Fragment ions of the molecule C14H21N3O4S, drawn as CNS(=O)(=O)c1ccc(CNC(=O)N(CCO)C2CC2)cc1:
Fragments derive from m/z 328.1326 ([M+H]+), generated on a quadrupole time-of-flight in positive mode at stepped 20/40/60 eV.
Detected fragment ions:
328.133 [6](C14H22N3O4S+)  120.081 [9]  102.092 [100](C5H12NO+)  84.081 [20](C5H10N+)
Collision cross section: 177.9
